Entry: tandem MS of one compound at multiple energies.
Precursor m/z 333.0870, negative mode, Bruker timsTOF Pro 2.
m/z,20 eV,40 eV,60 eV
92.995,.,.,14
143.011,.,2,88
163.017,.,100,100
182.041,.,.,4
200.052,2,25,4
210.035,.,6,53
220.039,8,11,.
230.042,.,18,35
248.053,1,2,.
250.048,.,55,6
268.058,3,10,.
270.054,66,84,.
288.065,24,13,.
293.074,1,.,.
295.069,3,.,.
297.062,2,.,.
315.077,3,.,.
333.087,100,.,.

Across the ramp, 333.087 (C14H13F4N2O3-) is the base peak at the low end and 163.017 (C7H3F4-) at the high end.
Precursor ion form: [M-H]-. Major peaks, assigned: 288.065 C13H10F4NO2-; 270.054 C13H8F4NO-; 250.048 C13H7F3NO-; 220.039 C9H6F4NO-; 200.052 C12H7FNO-; 163.017 C7H3F4-; 143.011 C7H2F3-. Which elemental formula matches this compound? C14H14F4N2O3. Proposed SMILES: FC(F)(F)c1cc(F)cc(C(=O)N2CCCC(O)(C(N)=O)C2)c1.
